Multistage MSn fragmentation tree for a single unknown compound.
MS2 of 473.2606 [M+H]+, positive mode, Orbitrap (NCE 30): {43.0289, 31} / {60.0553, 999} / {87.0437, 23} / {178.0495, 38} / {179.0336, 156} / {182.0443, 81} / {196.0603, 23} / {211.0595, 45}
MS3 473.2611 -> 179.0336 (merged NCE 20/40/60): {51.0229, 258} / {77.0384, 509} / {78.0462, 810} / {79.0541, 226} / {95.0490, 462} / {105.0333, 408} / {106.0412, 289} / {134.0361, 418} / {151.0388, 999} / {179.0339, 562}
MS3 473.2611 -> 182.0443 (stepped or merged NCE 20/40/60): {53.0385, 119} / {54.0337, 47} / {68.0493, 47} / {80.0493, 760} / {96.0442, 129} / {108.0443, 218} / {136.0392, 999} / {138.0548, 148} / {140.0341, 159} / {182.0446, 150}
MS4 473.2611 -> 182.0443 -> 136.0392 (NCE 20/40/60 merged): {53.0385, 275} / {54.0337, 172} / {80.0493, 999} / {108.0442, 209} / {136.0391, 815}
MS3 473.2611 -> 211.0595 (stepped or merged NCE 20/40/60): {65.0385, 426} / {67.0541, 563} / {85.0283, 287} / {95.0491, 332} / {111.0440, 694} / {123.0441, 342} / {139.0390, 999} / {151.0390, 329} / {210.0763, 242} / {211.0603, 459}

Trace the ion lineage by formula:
C21H37N4O8+ -(C13H29N3O4)-> C8H8NO4+ -(CH2O2)-> C7H6NO2+
C21H37N4O8+ -(C11H26N4O3)-> C10H11O5+
Question: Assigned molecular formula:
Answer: C21H36N4O8
Question: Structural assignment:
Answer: CCCCCCCC(=O)OCC(O)C(OC)C1OC(C(=O)O)=CC(N=C(N)N)C1NC(C)=O
Question: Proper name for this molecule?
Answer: Laninamivir octanoate
